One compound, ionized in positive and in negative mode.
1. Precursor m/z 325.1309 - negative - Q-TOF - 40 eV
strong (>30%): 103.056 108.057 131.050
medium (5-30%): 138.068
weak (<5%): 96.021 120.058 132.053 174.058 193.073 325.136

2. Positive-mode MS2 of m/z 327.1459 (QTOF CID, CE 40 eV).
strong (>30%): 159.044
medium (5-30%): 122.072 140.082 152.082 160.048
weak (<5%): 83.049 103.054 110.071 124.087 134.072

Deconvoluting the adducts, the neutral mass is 326.1382 from 325.1309 as [M-H]-; 326.1386 from 327.1459 as [M+H]+.
Question: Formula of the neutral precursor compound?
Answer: C17H18N4O3
Question: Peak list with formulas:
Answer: from the [M+H]+ precursor, 159.044 C10H7O2+; 152.082 C7H10N3O+; 140.082 C6H10N3O+; 134.072 C7H8N3+; 122.072 C6H8N3+
Question: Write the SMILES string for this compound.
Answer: Cc1c(C(=O)NCC2CCOC2c2ncn[nH]2)oc2ccccc12
